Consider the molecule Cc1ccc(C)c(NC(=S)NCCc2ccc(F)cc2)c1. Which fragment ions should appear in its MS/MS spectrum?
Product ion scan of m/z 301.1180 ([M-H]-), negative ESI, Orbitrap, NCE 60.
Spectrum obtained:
data:
  45.9751: 3
  57.9751: 46  # CNS-
  120.0811: 100  # C8H10N-
  145.0763: 27
  153.0173: 2
